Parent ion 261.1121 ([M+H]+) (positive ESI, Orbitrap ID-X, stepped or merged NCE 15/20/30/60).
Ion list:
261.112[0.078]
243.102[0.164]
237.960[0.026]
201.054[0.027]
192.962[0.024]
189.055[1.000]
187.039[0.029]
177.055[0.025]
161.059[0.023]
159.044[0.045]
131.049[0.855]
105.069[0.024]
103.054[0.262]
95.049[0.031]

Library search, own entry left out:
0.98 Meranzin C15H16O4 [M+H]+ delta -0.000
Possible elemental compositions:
C15H16O4 (-0.1 ppm), C10H19F3O2S (-3.7 ppm), C9H17N4O3P (+3.8 ppm); 11 CHNOPSFCl formulas within 5 ppm
Deduce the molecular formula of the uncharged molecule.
C15H16O4
Assign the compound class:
Phenylpropanoids and polyketides > Coumarins and derivatives
Pathway, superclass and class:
Shikimates and Phenylpropanoids; Coumarins; Simple coumarins
Structural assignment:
COc1ccc2ccc(=O)oc2c1CC(=O)C(C)C
Title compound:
Isomeranzin
Name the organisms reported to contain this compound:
Murraya paniculata, Triphasia trifolia and others
